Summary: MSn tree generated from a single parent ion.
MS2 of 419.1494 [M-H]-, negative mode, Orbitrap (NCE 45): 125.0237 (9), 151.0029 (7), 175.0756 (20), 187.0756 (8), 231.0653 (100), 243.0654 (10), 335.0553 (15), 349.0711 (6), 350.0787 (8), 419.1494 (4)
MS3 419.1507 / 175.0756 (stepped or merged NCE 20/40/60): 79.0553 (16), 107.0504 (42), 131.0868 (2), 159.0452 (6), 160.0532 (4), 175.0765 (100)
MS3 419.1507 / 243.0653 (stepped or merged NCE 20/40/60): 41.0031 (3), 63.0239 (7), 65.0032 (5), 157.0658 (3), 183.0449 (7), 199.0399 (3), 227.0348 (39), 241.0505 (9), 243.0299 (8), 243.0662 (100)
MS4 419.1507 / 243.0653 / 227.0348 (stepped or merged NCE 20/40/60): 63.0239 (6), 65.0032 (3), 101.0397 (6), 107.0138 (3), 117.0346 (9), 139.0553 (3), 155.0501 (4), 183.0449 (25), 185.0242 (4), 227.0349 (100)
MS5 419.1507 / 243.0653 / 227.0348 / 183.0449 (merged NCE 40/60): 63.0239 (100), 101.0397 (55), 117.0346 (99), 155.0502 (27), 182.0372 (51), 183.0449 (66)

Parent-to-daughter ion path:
C25H23O6-, minus C14H12O4 gives C11H11O2-
C25H23O6-, minus C11H12O2 gives C14H11O4-, minus CH4 gives C13H7O4-, minus CO2 gives C12H7O2-
{"formula": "C25H24O6", "np_class": "Shikimates and Phenylpropanoids > Flavonoids > Flavones", "smiles": "CC(C)=CCc1c(-c2ccc(O)c3c2OC(C)(C)C=C3)oc2cc(O)cc(O)c2c1=O", "name": "Kuwanon A"}
